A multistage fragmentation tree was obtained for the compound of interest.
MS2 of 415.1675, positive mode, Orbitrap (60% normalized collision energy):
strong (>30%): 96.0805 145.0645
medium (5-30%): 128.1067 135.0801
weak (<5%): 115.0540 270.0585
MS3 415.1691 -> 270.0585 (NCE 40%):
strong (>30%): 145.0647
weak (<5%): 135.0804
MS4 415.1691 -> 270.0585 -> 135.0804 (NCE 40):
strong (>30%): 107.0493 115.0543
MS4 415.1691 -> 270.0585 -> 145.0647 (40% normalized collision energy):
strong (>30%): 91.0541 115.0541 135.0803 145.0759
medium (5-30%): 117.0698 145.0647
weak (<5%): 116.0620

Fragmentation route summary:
C22H27N2O4S+ -(C7H15NO2)-> C15H12NO2S+ -(C5H3NOS)-> C10H9O+
Adduct	[M+H]+
Formula	C22H26N2O4S
Smiles	COCC1(O)CCN(C(=O)c2ccsc2NC(=O)c2ccc3c(c2)CCC3)CC1
